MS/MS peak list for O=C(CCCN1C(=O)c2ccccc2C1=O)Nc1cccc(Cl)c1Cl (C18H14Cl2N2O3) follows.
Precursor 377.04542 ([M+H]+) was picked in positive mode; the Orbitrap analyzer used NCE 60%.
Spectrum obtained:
Big peaks, over 30%: 160.03929 [C9H6NO2+]. Mid-size peaks, 5 to 30%: 130.02876 [C8H4NO+]; 148.03931 [C8H6NO2+]; 188.07072 [C11H10NO2+]. Small peaks, up to 5%: 69.03340 [C4H5O+]; 172.07590 [C11H10NO+].
